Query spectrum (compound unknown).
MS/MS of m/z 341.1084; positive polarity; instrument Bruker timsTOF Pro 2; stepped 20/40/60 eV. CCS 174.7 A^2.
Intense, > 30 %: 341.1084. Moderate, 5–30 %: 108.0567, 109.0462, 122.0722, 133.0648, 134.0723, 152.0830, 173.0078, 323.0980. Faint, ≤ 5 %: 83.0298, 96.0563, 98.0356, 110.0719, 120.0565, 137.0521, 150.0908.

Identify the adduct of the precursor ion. [M+H]+. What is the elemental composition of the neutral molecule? C14H17FN4O3S. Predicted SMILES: Cc1cccc(S(=O)(=O)NCC2CCC(c3ncn[nH]3)O2)c1F.
